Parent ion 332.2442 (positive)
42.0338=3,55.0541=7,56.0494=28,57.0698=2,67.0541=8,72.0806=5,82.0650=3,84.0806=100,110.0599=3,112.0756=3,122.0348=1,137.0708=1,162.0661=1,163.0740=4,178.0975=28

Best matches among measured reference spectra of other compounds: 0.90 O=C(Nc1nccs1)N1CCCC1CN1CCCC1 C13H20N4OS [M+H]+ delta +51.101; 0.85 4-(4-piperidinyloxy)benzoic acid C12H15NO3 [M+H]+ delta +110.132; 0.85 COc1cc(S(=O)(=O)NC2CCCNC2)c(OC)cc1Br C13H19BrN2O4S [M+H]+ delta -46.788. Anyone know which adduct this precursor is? [M+H]+. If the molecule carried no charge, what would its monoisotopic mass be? 331.2372. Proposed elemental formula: C18H29N5O. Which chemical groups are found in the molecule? tertiary amine, urea, piperidine, pyrrolidine, pyrimidine. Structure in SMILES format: CC(C)(C)c1ncc(NC(=O)N2CCCC(N3CCCC3)C2)cn1. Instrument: Orbitrap ID-X. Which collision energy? 60% (normalized).
